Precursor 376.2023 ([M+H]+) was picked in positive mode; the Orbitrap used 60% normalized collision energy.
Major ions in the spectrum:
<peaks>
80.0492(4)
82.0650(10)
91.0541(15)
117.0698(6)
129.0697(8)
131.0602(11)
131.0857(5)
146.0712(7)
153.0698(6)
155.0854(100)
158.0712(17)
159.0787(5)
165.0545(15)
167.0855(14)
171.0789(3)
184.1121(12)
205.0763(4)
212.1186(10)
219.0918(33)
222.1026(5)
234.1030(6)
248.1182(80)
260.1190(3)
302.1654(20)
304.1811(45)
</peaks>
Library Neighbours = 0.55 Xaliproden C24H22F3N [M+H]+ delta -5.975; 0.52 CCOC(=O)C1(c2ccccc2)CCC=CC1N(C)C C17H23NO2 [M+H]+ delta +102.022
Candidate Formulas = C23H25N3O2 (+0.9 ppm), C14H31ClFN3O5 (+3.7 ppm), C13H26FN9OS (-4.0 ppm); 30 CHNOPSFCl formulas within 5 ppm
Formula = C23H25N3O2
Fragments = 304.1811 C20H22N3+; 302.1654 C20H20N3+; 158.0712 C9H8N3+; 155.0854 C12H11+; 91.0541 C7H7+
Groups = ester; benzene ring; piperidine; pyrimidine
Smiles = CCOC(=O)c1nc(N2CCC(Cc3ccccc3)CC2)c2ccccc2n1
